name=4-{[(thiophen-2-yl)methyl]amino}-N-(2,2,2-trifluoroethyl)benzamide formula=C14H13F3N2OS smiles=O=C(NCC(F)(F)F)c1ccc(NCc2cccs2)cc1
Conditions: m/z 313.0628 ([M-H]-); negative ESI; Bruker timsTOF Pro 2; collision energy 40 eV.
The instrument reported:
- intense: 117.046 [C7H5N2-]	176.040 [C9H5FN2O-]
- moderate: 82.997	128.039 [C8H4N2-]	148.044	156.033	189.047 [C10H6FN2O-]	225.050
